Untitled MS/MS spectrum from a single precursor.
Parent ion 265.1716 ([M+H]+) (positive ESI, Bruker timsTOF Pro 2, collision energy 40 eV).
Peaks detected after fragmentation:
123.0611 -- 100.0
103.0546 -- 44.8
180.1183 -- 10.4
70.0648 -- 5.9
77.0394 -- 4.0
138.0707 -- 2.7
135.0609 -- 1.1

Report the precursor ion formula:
C15H22FN2O+
Composition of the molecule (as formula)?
C15H21FN2O
What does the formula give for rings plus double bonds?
6
functional_groups:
amide, primary amine, benzene ring, aryl fluoride
Give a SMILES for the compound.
c1c(F)cccc1CCN(C(=O)C(N)CC)C1CC1
